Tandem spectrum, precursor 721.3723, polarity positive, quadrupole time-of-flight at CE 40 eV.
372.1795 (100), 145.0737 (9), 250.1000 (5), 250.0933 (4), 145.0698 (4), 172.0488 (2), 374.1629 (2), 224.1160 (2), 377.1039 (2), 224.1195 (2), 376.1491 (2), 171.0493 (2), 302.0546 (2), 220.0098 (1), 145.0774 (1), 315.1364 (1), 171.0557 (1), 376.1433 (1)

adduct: [2M+Na]+
formula: C20H23N5O
precursor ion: C40H46N10NaO2+
fragments: 372.1795 C20H23N5NaO+; 250.0933 C13H13N3NaO+; 145.0737 C7H10N2Na+
groups: urea, benzene ring, pyridine, pyrazole
smiles: Cc1cccc(CNC(=O)NC(C)c2cnn(Cc3ccccc3)c2)n1
name: 3-[1-(1-benzyl-1H-pyrazol-4-yl)ethyl]-1-[(6-methylpyridin-2-yl)methyl]urea
